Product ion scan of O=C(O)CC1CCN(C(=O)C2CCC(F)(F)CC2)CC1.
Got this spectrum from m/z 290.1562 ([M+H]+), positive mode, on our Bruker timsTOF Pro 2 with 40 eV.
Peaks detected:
strong (>30%): 82.0653 99.0608 126.0918 144.1024
medium (5-30%): 79.0544 85.0653 198.1129 270.1509
Ion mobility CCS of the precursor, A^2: 167.6
